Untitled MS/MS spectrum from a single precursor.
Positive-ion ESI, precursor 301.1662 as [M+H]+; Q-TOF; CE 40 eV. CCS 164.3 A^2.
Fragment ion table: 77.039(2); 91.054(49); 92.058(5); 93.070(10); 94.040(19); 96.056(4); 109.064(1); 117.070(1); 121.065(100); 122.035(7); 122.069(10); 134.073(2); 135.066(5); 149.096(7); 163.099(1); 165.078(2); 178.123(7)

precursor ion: C16H21N4O2+
diagnostic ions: 91.054 = benzyl/tropylium, 77.039 = phenyl
formula: C16H20N4O2
rdbe: 9
smiles: COc1ccccc1CC(C)N(C)C(=O)c1nccnc1N
